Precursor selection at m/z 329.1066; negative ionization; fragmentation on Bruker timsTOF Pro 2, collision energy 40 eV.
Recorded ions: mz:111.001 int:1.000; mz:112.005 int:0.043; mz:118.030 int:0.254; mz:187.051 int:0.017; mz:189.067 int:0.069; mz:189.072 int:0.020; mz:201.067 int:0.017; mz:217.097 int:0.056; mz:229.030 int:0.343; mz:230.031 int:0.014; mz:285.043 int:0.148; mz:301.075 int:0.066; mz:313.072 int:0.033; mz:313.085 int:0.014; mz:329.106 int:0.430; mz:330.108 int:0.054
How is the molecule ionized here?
[M-H]-
Annotated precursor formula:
C18H18ClN2O2-
Empirical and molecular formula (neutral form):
C18H19ClN2O2
Unsaturation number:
10
Annotated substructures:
amide, benzene ring, aryl chloride
Compound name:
4-(4-chlorobenzamido)-N,N-diethylbenzamide
Identify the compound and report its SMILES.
CCN(CC)C(=O)c1ccc(NC(=O)c2ccc(Cl)cc2)cc1
